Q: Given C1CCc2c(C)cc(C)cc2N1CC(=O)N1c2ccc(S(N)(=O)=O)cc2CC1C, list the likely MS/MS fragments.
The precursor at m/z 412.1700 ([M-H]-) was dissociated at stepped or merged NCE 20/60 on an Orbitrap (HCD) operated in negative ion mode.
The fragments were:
77.9652 -- 5 "NO2S-"
78.9731 -- 6 "HNO2S-"
79.9809 -- 3 "H2NO2S-"
195.0232 -- 100 "C8H7N2O2S-"
209.0388 -- 2 "C9H9N2O2S-"
210.0467 -- 20 "C9H10N2O2S-"
211.0545 -- 6 "C9H11N2O2S-"
412.1700 -- 69 "C22H26N3O3S-"
